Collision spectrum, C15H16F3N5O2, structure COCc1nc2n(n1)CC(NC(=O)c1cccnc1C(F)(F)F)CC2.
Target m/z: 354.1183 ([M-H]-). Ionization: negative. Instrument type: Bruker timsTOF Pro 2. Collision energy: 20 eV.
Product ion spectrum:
146.023 507 C6H3F3N-
164.083 49 C8H10N3O-
207.089 494 C9H11N4O2-
354.119 999 C15H15F3N5O2-
CCS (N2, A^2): 180.6
